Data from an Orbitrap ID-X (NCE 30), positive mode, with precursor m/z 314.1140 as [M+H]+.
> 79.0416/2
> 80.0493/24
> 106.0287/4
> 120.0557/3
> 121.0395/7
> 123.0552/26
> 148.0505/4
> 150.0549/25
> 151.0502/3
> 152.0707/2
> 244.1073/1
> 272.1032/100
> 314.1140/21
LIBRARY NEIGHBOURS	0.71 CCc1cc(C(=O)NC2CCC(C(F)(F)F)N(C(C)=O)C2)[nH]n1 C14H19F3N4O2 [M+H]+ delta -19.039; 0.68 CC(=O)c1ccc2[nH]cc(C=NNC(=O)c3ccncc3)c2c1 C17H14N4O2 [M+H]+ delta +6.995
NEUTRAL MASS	313.1063
FORMULA	C16H15N3O4
SMILES	COc1cc(C=NNC(=O)c2ccncc2)ccc1OC(C)=O
